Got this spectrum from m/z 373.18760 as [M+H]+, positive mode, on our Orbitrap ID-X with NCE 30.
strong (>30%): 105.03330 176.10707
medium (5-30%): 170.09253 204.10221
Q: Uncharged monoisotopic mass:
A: 372.1798
Q: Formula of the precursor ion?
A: C19H25N4O4+
Q: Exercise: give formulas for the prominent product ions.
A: 176.10707 C11H14NO+, 170.09253 C7H12N3O2+, 105.03330 C7H5O+
Q: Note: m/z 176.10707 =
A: C11H14NO+
Q: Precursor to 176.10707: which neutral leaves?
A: C8H11N3O3
Q: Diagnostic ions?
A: 105.03330 = benzoyl
Q: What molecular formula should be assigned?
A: C19H24N4O4
Q: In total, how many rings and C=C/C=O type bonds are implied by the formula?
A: 10
Q: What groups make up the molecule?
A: amide, benzene ring, pyrimidine
Q: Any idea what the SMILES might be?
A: C(NC(=O)C(NC(=O)c1ccccc1)C(C)C)c1cc(=O)n(C)c(=O)n1C
